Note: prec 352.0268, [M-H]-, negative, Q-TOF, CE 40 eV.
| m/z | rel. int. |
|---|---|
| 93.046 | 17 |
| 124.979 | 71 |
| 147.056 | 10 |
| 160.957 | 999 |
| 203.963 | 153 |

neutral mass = 353.0334
candidate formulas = C15H13Cl2N3O3 (+1.9 ppm), C9H18F2NO5PS2 (+2.5 ppm), C20H8N3O2P (-3.8 ppm), C11H11ClF3N5OS (+4.5 ppm); 127 CHNOPSFCl formulas within 10 ppm
formula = C15H13Cl2N3O3
fragments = 203.963 C7H4Cl2NO2-, 160.957 C6H3Cl2O-, 124.979 C6H2ClO-
groups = amide; phenol; benzene ring; pyridine; aryl chloride
smiles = c1c(Cl)cc(Cl)c(C(=O)NCCC(=O)Nc2ccncc2)c1O
